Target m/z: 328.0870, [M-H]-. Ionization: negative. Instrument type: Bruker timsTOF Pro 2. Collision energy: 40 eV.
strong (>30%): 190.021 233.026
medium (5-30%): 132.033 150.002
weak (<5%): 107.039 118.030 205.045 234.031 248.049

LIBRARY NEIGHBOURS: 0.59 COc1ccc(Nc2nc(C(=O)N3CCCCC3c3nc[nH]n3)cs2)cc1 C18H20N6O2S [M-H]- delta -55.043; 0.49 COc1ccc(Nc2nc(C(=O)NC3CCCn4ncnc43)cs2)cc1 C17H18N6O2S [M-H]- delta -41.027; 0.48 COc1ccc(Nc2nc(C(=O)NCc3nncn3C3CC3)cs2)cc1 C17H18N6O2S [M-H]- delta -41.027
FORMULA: C15H15N5O2S
FRAGMENTS: 233.026 C10H7N3O2S-
SMILES: COc1ccc(Nc2nc(C(=O)NCc3ncc[nH]3)cs2)cc1
